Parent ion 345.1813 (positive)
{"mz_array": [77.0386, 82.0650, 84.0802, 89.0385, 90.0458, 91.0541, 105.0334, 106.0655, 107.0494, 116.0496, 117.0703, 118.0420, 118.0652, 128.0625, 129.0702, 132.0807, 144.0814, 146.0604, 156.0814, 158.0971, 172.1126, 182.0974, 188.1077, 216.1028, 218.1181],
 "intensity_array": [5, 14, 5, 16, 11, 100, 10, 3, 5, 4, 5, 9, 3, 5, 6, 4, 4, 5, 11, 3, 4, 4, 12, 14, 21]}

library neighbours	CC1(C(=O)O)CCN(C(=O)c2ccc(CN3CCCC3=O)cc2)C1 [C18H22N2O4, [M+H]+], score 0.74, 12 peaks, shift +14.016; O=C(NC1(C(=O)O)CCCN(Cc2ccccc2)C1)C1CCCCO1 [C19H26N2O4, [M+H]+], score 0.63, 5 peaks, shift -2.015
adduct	[M+H]+
formula	C19H24N2O4
fragments	218.1181 C13H16NO2+, 216.1028 C13H14NO2+, 188.1077 C12H14NO+, 156.0814 C11H10N+, 91.0541 C7H7+, 90.0458 C7H6+, 89.0385 C7H5+, 82.0650 C5H8N+
rdbe	9
smiles	O=C(O)C1CCN(C(=O)c2ccc(CN3CCCCC3=O)cc2)CC1
name	1-{4-[(2-oxopiperidin-1-yl)methyl]benzoyl}piperidine-4-carboxylic acid
instrument	Bruker timsTOF Pro 2
collision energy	60 eV
ccs	191.6
